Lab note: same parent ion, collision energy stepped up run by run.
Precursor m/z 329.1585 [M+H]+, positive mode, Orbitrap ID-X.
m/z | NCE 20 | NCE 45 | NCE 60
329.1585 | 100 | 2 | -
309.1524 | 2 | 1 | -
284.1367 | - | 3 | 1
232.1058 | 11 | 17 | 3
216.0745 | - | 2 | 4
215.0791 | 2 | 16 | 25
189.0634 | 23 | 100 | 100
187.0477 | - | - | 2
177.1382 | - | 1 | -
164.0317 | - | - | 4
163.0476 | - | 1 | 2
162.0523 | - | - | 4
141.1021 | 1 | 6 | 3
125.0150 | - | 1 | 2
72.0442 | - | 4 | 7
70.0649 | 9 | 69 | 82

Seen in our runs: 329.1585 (C15H20F3N4O+) tops the low-energy scan, 189.0634 (C8H8F3N2+) tops the high-energy scan.
Formula	C15H19F3N4O
Smiles	O=C1NCCCC1N1CCN(c2ccc(C(F)(F)F)cn2)CC1
